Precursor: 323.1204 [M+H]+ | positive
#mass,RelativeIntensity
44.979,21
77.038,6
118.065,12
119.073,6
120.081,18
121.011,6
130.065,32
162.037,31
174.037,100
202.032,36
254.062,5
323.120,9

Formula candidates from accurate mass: C9H22ClF2N4O2P (-1.8 ppm), C11H14N8O4 (-2.1 ppm), C19H18N2OS (-2.7 ppm), C13H23ClN2O3S (+4.1 ppm), C15H21ClF2O3 (-5.0 ppm); 32 CHNOPSFCl formulas within 5 ppm. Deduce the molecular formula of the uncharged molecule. C19H18N2OS. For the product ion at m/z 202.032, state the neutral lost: C8H11N. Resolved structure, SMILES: Cn1cc(SCC(=O)N2CCc3ccccc32)c2ccccc21. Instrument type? Orbitrap ID-X, MSn scans merged into one pseudo-MS2. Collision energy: stepped or merged NCE 20/30/40/60.
